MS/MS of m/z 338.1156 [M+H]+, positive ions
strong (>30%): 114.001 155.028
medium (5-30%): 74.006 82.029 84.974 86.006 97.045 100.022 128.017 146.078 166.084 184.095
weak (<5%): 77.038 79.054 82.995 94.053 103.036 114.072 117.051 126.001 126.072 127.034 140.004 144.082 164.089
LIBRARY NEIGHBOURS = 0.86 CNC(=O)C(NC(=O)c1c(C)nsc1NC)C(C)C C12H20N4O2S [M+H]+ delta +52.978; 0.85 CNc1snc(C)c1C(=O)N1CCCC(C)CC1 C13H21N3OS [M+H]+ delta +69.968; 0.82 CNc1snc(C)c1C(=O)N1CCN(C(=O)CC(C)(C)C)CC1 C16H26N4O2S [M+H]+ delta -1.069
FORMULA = C13H18F3N3O2S
SMILES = CNc1snc(C)c1C(=O)N1CCC(CO)(C(F)(F)F)CC1
INSTRUMENT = Bruker timsTOF Pro 2
COLLISION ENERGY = 60 eV
CCS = 172.7
